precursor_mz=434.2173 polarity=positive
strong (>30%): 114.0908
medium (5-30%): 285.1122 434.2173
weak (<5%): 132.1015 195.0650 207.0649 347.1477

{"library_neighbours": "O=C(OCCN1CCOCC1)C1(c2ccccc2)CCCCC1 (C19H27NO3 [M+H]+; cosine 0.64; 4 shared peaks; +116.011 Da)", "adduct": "[M+H]+", "formula": "C23H31NO7", "precursor_ion": "C23H32NO7+", "name": "mycophenolate mofetil", "smiles": "COc1c(C)c2c(c(O)c1CC=C(C)CCC(=O)OCCN1CCOCC1)C(=O)OC2", "instrument": "Orbitrap ID-X", "collision_energy": "NCE 20%"}
